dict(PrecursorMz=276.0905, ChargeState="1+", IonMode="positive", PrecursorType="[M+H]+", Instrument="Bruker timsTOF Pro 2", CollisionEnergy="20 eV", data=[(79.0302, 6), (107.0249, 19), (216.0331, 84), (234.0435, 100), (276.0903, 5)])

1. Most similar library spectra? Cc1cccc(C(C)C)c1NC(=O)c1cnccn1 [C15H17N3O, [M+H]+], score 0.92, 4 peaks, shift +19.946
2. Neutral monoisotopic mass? 275.0825
3. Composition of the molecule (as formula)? C14H14ClN3O
4. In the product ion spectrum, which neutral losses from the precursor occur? C3H6 (propene) to 234.0435
5. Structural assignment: CC(C)N(C(=O)c1cnccn1)c1ccc(Cl)cc1
